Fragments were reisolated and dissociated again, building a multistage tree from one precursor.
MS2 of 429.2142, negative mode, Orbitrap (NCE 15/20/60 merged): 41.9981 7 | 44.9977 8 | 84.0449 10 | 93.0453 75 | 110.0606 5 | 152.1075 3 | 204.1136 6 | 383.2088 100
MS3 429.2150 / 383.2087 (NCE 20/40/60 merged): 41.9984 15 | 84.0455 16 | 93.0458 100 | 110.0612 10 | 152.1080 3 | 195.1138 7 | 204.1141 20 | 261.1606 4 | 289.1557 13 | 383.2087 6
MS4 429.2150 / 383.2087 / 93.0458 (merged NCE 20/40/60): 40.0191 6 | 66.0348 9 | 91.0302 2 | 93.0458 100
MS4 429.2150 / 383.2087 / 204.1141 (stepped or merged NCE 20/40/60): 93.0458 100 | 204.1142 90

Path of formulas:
C22H29N4O5-, minus CH2O2 gives C21H27N4O3-, minus C16H22N2O3 gives C5H5N2-
C22H29N4O5-, minus CH2O2 gives C21H27N4O3-, minus C10H13NO2 gives C11H14N3O-
ADDUCT	[M+HCOO]-
FORMULA	C21H28N4O3
SMILES	O=C(Nc1ccccn1)C1CCN(C(=O)C2CCN(C(=O)C3CC3)CC2)CC1
